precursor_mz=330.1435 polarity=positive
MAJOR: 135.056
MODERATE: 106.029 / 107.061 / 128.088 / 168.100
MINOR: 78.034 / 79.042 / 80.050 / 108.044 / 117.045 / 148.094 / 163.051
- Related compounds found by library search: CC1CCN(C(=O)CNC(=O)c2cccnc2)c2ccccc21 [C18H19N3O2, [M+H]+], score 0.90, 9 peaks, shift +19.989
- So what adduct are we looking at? [M+H]+
- Candidate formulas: C11H20N7O3P (-0.9 ppm), C15H18F3N3O2 (+3.4 ppm), C14H29Cl2NOS (+4.7 ppm); 47 CHNOPSFCl formulas within 10 ppm
- Elemental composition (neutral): C15H18F3N3O2
- Resolved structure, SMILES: CC1(C)C(C(F)(F)F)CCN1C(=O)CNC(=O)c1cccnc1
- Name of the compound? N-{2-[2,2-dimethyl-3-(trifluoromethyl)pyrrolidin-1-yl]-2-oxoethyl}pyridine-3-carboxamide
- Instrument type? Bruker timsTOF Pro 2
- Energy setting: 40 eV
- Collision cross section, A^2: 184.7
